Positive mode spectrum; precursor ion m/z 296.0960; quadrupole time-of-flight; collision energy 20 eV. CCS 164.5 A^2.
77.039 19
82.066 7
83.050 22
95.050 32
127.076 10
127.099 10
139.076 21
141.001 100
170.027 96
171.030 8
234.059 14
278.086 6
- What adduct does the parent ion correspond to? [M+H-H2O]+
- Which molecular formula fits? C14H19NO5S
- Which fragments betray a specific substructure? 77.039 = phenyl
- Ring/double-bond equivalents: 6
- Propose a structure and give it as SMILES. O=C(O)C(CNS(=O)(=O)c1ccccc1)C1CCOCC1
